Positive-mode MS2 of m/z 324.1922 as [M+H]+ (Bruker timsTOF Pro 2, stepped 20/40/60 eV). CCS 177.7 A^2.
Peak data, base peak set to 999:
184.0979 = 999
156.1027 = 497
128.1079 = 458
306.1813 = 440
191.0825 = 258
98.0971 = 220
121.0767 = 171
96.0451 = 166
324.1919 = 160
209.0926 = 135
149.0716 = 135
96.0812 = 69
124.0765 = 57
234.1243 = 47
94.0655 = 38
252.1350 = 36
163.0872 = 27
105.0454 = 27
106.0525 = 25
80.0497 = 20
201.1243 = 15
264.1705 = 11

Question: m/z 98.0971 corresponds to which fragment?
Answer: C6H12N+
Question: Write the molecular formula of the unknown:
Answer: C16H25N3O4
Question: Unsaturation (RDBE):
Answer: 6
Question: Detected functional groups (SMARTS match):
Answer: amide, lactam, methoxy
Question: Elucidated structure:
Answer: CCc1noc(C)c1CNC(=O)CN1CCCCC(OC)C1=O
